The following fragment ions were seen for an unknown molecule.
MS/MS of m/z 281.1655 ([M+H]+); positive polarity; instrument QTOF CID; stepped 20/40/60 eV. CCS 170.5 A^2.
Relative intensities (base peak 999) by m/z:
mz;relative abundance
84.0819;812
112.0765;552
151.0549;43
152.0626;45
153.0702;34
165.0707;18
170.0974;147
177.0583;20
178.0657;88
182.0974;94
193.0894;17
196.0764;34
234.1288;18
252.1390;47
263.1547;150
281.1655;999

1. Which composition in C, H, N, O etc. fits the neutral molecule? C18H20N2O
2. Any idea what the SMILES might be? O=C(Nc1ccccc1-c1ccccc1)C1CCCNC1
